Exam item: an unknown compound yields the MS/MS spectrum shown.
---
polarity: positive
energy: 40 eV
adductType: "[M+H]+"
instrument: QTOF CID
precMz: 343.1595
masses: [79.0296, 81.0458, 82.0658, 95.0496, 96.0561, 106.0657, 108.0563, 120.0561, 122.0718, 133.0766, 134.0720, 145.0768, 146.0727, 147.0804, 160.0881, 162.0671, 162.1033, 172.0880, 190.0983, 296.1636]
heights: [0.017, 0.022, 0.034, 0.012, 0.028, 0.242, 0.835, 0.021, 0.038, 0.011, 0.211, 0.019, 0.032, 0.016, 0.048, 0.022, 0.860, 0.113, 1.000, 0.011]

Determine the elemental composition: C18H22N4OS. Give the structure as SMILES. c1cc(NC(=O)C2CCN(c3cnccn3)CC2)ccc1CSC.
